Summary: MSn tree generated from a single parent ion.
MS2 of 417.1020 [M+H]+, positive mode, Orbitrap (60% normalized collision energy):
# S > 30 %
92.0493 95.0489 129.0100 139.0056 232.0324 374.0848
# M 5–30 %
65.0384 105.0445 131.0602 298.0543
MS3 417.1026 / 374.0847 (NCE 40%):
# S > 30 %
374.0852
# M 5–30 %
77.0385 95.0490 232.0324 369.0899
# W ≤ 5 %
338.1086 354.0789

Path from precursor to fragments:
C22H15ClFN6+, minus HN3 gives C22H14ClFN3+
From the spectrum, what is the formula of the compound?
C22H14ClFN6
Q: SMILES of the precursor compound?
Fc1ccccc1-c1c(-c2nnnn2-c2ccccc2)cnn1-c1cccc(Cl)c1
Compound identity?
5-[1-(3-chlorophenyl)-5-(2-fluorophenyl)-1H-pyrazol-4-yl]-1-phenyl-1H-tetraazole
